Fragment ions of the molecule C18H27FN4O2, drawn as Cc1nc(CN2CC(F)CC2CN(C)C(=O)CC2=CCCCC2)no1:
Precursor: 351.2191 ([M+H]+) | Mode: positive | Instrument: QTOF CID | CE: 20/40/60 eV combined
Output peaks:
67.055 | 8 C5H7+
94.065 | 38 C6H8N+
95.086 | 32 C7H11+
96.082 | 17 C6H10N+
102.071 | 23 C5H9FN+
114.071 | 43 C6H9FN+
116.087 | 9 C6H11FN+
123.080 | 10 C8H11O+
145.114 | 18 C7H14FN2+
156.093 | 17 C7H11FN3+
198.104 | 30 C9H13FN3O+
224.145 | 49 C13H19FNO+
229.146 | 9 C10H18FN4O+
247.181 | 14 C15H23N2O+
267.187 | 79 C15H24FN2O+
351.220 | 100 C18H28FN4O2+
Ion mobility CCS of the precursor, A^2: 184.5
